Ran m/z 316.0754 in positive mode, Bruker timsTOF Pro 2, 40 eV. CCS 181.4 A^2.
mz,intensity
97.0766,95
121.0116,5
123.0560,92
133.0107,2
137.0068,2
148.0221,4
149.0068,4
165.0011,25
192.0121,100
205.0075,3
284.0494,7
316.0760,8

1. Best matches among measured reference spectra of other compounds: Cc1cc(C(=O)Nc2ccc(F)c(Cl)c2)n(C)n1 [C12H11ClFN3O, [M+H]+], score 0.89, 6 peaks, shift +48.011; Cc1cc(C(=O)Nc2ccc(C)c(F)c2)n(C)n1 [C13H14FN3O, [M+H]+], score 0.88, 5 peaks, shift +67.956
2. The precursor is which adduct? [M+H]+
3. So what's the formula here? C15H13N3O3S
4. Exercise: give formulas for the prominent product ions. 284.0494 C14H10N3O2S+; 192.0121 C9H6NO2S+; 149.0068 C8H5OS+; 148.0221 C8H6NS+; 123.0560 C6H7N2O+; 97.0766 C5H9N2+
5. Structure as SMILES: Cc1cc(C(=O)Nc2ccc3sc(C(=O)O)cc3c2)n(C)n1
